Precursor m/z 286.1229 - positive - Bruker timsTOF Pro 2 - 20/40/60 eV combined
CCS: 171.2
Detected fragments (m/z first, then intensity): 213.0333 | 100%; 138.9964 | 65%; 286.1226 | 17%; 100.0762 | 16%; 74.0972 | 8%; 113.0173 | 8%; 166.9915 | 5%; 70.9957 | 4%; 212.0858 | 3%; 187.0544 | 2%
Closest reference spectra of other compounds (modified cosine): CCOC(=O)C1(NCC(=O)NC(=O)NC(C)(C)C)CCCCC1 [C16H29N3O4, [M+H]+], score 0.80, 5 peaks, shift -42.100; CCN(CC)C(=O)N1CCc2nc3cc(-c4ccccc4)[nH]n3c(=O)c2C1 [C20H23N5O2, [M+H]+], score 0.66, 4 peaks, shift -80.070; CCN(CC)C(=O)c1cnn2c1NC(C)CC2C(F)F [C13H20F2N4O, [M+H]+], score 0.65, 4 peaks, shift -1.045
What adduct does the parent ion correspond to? [M+H]+
Monoisotopic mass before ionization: 285.1147
Which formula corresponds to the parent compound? C12H19N3O3S
Groups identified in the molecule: ester; urea; thiazole
Enter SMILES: CCOC(=O)Cc1csc(NC(=O)N(C)C(C)C)n1
